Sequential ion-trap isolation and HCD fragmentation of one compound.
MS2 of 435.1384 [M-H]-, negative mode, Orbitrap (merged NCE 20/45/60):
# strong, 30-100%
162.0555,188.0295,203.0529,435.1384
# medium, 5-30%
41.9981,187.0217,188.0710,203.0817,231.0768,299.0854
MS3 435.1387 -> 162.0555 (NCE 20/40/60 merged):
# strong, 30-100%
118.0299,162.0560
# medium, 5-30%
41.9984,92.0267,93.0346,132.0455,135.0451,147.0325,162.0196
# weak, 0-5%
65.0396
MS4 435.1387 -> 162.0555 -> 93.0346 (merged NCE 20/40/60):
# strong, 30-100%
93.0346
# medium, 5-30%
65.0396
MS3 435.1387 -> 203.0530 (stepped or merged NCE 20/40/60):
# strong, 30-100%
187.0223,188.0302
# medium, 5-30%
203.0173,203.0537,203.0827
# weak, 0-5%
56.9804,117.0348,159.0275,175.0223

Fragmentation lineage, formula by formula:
C24H23N2O4S- -(C15H15NO2S)-> C9H8NO2- -(C3H3NO)-> C6H5O-
C24H23N2O4S- -(C12H12N2O3)-> C12H11OS-
- What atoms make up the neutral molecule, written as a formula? C24H24N2O4S
- Suggested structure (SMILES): COc1ccc(-c2cc(C(=O)N3CCN(C(=O)c4cccc(O)c4)CC3)sc2C)cc1
